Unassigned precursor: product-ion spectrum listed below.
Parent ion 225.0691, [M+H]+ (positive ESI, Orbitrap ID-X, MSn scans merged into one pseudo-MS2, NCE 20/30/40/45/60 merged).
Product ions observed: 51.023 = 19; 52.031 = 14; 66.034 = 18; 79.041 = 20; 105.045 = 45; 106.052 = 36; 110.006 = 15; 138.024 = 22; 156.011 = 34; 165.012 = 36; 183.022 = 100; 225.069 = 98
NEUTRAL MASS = 224.0619
FORMULA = C10H12N2O2S
RDBE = 6
GROUPS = carboxylic acid; thiophene; pyrazole
SMILES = CC(C)c1nn(C)c2sc(C(=O)O)cc12
